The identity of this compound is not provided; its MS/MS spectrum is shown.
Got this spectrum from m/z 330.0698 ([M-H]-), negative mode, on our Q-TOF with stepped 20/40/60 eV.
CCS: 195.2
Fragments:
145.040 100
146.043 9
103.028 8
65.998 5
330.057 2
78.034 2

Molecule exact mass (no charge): 331.0768. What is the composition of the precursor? C16H10F2N3O3-. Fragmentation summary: 145.040 C8H5N2O-, 65.998 C3NO-. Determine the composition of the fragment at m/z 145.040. C8H5N2O-. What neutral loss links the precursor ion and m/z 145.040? C8H5F2NO2. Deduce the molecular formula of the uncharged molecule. C16H11F2N3O3. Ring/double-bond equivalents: 12. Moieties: amide, methoxy, benzene ring, pyridine, aryl fluoride. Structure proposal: COc1c(F)cc(NC(=O)c2cc(-c3ccncc3)on2)cc1F. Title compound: N-(3,5-difluoro-4-methoxyphenyl)-5-(pyridin-4-yl)-1,2-oxazole-3-carboxamide.
